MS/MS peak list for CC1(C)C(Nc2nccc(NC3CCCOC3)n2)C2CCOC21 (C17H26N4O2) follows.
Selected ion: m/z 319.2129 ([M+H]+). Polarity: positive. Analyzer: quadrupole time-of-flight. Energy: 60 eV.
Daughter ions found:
[67.0545:16] <C5H7+>,[79.0538:18] <C6H7+>,[91.0545:22] <C7H7+>,[94.0400:31] <C4H4N3+>,[111.0669:100] <C4H7N4+>,[123.0667:18] <C5H7N4+>,[135.0667:56] <C6H7N4+>,[146.0717:11] <C8H8N3+>,[147.0666:14] <C7H7N4+>,[148.0747:30],[149.0823:39] <C7H9N4+>,[163.0989:28] <C8H11N4+>,[165.1137:30] <C8H13N4+>,[195.1242:18] <C9H15N4O+>,[219.1254:29] <C11H15N4O+>,[233.1392:17]
CCS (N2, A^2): 183.9
